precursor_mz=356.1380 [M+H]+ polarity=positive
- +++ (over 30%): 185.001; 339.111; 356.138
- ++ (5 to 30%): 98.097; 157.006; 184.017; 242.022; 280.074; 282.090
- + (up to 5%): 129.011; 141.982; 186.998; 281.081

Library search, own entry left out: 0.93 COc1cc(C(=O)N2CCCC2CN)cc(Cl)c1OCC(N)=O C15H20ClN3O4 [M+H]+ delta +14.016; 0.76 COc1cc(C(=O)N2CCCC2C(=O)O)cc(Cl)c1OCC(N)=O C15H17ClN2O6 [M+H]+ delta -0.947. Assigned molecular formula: C16H22ClN3O4. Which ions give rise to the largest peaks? 339.111 C16H20ClN2O4+, 282.090 C14H17ClNO3+, 280.074 C14H15ClNO3+, 242.022 C10H9ClNO4+, 185.001 C8H6ClO3+, 184.017 C8H7ClNO2+, 157.006 C7H6ClO2+, 98.097 C6H12N+. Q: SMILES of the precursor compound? COc1cc(C(=O)N2CCCCC2CN)cc(Cl)c1OCC(N)=O. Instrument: Bruker timsTOF Pro 2. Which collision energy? 20/40/60 eV combined. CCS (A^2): 193.4.
